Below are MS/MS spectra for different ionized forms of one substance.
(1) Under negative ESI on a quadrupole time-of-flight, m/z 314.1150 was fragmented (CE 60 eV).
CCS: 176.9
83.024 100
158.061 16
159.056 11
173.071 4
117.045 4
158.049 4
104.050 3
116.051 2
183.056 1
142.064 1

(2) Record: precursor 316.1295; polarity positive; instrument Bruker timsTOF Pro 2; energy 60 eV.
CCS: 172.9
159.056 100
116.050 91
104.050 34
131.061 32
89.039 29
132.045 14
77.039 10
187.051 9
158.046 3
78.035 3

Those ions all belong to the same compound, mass 315.1223 from 314.1150 as [M-H]-, 315.1222 from 316.1295 as [M+H]+.
1. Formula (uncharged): C16H17N3O4
2. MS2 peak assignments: from the [M-H]- precursor, 159.056 C9H7N2O-, 158.061 C10H8NO-, 158.049 C9H6N2O-, 83.024 C3H3N2O-
3. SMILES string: O=C(O)CC1(NC(=O)c2cccc(-n3cc[nH]c3=O)c2)CCC1
